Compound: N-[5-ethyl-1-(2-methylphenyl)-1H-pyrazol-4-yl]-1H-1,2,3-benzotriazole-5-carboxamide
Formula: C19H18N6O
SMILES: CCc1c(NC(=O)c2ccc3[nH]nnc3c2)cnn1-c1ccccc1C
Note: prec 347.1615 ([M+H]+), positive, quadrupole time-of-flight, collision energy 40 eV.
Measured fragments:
<peaks>
<pt moz="90.034" y="124"/>
<pt moz="95.061" y="82"/>
<pt moz="96.069" y="90"/>
<pt moz="118.029" y="999"/>
<pt moz="146.035" y="144"/>
<pt moz="146.097" y="221"/>
<pt moz="158.097" y="163"/>
<pt moz="168.081" y="60"/>
<pt moz="170.084" y="57"/>
<pt moz="185.108" y="174"/>
<pt moz="187.111" y="49"/>
<pt moz="228.114" y="59"/>
</peaks>
Ion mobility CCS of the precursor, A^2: 191.2
